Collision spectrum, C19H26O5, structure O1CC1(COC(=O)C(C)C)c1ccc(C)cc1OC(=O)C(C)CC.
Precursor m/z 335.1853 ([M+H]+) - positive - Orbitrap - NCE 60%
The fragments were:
"m/z","rel_int","assignment"
"41.039","9","C3H5+"
"43.054","10","C3H7+"
"57.070","38","C4H9+"
"91.054","14","C7H7+"
"105.070","4","C8H9+"
"115.054","28","C9H7+"
"116.062","2","C9H8+"
"117.070","17","C9H9+"
"135.080","3","C9H11O+"
"145.065","100","C10H9O+"
